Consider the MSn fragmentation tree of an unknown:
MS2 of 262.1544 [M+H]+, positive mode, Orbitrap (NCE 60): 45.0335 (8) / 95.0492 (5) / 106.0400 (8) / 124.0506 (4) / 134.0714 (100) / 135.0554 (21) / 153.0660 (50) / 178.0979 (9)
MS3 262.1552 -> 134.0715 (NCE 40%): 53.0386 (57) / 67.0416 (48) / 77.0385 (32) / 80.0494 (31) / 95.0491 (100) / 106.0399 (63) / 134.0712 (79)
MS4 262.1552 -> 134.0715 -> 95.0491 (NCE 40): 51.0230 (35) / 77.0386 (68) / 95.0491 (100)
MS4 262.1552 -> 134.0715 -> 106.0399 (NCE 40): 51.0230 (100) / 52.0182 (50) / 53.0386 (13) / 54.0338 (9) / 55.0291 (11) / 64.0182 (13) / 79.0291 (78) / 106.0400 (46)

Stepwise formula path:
C14H20N3O2+ -(C7H12O2)-> C7H8N3+ -(C2H4)-> C5H4N3+
FORMULA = C14H19N3O2
SMILES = O=C(c1n[nH]c2c1CCC2)N1CCOCC1C1CC1
